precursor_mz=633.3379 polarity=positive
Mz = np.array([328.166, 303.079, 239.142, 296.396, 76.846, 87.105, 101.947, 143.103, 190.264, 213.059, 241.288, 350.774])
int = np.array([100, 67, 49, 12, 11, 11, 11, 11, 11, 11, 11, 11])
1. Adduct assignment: [2M+Na]+
2. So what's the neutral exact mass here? 305.1739
3. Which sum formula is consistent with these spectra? C16H23N3O3
4. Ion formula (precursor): C32H46N6NaO6+
5. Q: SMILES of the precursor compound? COc1ccccc1CNC(=O)NCC(=O)N1CCCCC1
6. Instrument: Bruker timsTOF Pro 2
7. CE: 40 eV
8. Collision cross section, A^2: 293.0
